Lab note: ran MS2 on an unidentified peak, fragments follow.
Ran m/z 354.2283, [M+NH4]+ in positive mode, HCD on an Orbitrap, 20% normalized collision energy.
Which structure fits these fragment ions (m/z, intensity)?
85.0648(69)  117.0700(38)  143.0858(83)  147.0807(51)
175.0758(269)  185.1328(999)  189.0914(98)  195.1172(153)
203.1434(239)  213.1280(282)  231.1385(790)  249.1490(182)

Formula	C19H28O5
Smiles	C=C1C(=O)OC2CC(C)=C(C(C)CCCO)C(OC(=O)C(C)C)C12
Name	6-O-Isobutyrylbritannilactone
